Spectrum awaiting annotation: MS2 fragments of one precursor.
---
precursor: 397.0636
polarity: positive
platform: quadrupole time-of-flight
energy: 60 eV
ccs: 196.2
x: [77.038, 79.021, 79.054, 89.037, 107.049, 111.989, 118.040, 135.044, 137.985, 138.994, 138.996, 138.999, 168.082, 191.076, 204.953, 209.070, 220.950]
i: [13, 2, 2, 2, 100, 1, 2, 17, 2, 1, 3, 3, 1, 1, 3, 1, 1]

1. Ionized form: [M+H]+
2. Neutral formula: C17H17ClN2O5S
3. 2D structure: C(NC(=O)c1cc(S(=O)(=O)N(C)C)ccc1Cl)c1ccc(C(=O)O)cc1
